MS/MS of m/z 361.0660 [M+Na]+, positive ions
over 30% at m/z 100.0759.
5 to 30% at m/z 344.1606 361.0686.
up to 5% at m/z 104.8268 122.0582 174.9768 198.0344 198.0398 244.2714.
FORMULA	C15H18N2O3S2
FRAGMENTS	100.0759 C5H10NO+
SMILES	CNC(=O)CCCS(=O)(=O)c1nc(-c2ccc(C)cc2)cs1
NAME	N-methyl-4-{[4-(4-methylphenyl)-1,3-thiazol-2-yl]sulfonyl}butanamide
INSTRUMENT	Bruker timsTOF Pro 2
COLLISION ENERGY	40 eV
CCS	246.9
